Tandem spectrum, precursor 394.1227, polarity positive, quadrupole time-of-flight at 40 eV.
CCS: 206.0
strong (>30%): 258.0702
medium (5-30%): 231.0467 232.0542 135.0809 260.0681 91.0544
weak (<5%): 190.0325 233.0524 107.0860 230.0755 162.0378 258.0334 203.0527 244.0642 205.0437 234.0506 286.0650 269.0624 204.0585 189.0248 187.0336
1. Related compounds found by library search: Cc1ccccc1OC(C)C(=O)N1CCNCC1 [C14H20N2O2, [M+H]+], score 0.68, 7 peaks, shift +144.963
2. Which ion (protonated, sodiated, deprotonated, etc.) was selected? [M+H]+
3. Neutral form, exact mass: 393.1147
4. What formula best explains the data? C21H19N3O3S
5. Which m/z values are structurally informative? 91.0544 = benzyl/tropylium
6. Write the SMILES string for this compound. c1c(C)cccc1OC(C)C(=O)Nc1nc(-c2ccc3c(c2)CC(=O)N3)cs1
